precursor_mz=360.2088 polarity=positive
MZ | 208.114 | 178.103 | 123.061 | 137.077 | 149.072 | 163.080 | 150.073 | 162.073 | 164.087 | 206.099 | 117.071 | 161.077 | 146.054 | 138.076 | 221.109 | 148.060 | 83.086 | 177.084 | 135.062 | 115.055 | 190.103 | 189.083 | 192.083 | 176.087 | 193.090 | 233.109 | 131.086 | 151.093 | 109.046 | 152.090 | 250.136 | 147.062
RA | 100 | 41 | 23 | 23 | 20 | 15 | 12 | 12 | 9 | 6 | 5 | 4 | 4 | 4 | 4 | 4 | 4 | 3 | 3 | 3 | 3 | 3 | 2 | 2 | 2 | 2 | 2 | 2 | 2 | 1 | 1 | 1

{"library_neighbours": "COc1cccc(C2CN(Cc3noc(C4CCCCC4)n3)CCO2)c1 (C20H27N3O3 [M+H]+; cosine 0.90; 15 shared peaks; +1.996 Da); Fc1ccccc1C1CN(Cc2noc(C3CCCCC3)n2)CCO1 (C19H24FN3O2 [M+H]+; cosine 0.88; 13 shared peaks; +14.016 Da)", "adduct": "[M+H]+", "neutral_mass": "359.2009", "formula": "C20H26FN3O2", "smiles": "o1nc(CN2CCOC(c3ccc(F)c(C)c3)C2)nc1C1CCCCC1", "name": "4-[(5-cyclohexyl-1,2,4-oxadiazol-3-yl)methyl]-2-(4-fluoro-3-methylphenyl)morpholine", "instrument": "Bruker timsTOF Pro 2", "collision_energy": "40 eV", "ccs": "197.4"}
